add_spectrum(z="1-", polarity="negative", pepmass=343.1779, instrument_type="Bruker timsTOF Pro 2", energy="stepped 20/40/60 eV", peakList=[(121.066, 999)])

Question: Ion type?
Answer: [M-H]-
Question: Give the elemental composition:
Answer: C18H24N4O3
Question: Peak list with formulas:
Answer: 121.066 C8H9O-
Question: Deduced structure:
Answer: Cc1cc(C)cc(OCCC(=O)Nc2cnn(CC(=O)N(C)C)c2)c1
